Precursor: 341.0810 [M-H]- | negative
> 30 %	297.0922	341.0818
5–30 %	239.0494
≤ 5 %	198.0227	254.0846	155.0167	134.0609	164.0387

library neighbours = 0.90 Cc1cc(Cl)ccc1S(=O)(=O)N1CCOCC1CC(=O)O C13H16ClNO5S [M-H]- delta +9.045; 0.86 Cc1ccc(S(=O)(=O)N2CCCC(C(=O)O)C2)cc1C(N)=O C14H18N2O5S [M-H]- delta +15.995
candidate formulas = C14H18N2O6S (-0.8 ppm), C17H14F4O3 (+1.1 ppm), C16H23O2PS2 (+1.7 ppm), C9H18F4N2O5S (+3.0 ppm); 101 CHNOPSFCl formulas within 10 ppm
formula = C14H18N2O6S
rdbe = 7
smiles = C1(CC(=O)O)COCCN1S(=O)(=O)c1cc(C)cc(C(N)=O)c1
instrument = Bruker timsTOF Pro 2
collision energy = 20/40/60 eV combined
ccs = 173.3
